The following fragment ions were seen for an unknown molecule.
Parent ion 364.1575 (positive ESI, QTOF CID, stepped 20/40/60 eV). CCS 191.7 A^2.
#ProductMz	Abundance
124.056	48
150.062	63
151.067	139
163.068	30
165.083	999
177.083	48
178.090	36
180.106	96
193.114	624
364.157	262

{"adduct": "[M+H]+", "formula": "C20H18FN5O", "smiles": "CN1CCCN(Cc2nnc(-c3ccc(C#N)cc3)o2)c2cc(F)ccc21"}
